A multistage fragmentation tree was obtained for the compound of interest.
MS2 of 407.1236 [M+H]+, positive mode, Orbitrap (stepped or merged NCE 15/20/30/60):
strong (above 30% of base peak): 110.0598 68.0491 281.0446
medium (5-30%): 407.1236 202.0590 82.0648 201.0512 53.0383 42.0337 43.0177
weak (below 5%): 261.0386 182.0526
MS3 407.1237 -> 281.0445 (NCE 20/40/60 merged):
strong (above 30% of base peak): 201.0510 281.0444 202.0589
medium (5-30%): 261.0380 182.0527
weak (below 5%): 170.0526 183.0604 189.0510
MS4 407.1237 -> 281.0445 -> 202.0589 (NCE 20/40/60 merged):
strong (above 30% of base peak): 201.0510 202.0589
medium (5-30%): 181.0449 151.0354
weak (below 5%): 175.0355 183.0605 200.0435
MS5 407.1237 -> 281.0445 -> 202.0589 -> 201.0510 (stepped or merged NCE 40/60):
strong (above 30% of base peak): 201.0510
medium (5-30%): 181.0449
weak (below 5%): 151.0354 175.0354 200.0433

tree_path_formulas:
C20H21F2N2O3S+ -(C6H10N2O)-> C14H11F2O2S+ -(CH3O2S)-> C13H8F2+ -(H)-> C13H7F2+
{"formula": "C20H20F2N2O3S", "smiles": "Cc1noc(C)c1CNC(c1cccc(S(C)(=O)=O)c1)c1cc(F)ccc1F", "name": "[(2,5-difluorophenyl)(3-methanesulfonylphenyl)methyl][(3,5-dimethyl-1,2-oxazol-4-yl)methyl]amine"}
